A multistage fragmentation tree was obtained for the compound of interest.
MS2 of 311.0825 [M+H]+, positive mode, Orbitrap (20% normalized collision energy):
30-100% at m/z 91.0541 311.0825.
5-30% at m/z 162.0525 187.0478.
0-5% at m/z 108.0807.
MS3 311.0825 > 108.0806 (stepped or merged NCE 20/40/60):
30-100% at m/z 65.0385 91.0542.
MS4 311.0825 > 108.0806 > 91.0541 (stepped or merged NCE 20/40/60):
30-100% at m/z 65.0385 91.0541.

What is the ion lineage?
C15H14F3N2S+ -(C8H4F3NS)-> C7H10N+ -(H3N)-> C7H7+
1. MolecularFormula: C15H13F3N2S
2. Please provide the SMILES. FC(F)(F)c1cccc(NC(=S)NCc2ccccc2)c1
3. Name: N-benzyl-N'-[3-(trifluoromethyl)phenyl]thiourea
